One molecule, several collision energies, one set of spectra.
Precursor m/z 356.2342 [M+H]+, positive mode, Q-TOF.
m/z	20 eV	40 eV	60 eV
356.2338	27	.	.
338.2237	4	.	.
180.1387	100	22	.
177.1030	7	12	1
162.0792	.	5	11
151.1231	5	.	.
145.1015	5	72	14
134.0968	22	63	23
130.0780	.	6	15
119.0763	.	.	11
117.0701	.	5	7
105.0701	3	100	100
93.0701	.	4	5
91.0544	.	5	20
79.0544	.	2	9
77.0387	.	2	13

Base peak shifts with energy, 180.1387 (C11H18NO+) first, then 105.0701 (C8H9+) at the top of the ramp.
{"fragments": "180.1387 C11H18NO+; 177.1030 C10H13N2O+; 162.0792 C9H10N2O+; 145.1015 C11H13+; 134.0968 C9H12N+; 130.0780 C10H10+; 105.0701 C8H9+; 91.0544 C7H7+", "formula": "C21H29N3O2", "smiles": "C(NC(=O)NCc1cccc(N(C)C)c1)C(CO)Cc1ccc(C)cc1"}
